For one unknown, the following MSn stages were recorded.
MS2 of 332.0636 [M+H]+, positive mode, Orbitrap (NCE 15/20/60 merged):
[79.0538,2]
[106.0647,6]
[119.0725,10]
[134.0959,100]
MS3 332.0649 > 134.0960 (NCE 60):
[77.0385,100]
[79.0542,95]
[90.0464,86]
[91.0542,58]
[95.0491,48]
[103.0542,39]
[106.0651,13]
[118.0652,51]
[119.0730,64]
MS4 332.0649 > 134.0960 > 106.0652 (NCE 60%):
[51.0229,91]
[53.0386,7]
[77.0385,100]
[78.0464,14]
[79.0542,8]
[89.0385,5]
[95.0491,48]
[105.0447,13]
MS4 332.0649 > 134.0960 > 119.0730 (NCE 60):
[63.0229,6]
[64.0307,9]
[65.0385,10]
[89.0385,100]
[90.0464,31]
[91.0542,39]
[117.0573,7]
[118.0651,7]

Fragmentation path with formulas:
C17H19BrNO+ -(C8H7BrO)-> C9H12N+ -(C2H4)-> C7H8N+
C17H19BrNO+ -(C8H7BrO)-> C9H12N+ -(CH3)-> C8H9N+
Question: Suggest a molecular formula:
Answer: C17H18BrNO
Question: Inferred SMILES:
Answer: CCc1ccc(NCCC(=O)c2ccc(Br)cc2)cc1
